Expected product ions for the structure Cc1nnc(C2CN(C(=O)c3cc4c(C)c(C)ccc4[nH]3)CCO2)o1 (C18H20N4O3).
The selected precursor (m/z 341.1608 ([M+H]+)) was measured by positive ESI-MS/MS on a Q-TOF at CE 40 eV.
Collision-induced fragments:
(117.070,12),
(144.081,18) [C10H10N+],
(168.077,2) [C7H10N3O2+],
(172.076,100) [C11H10NO+]
CCS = 183.8
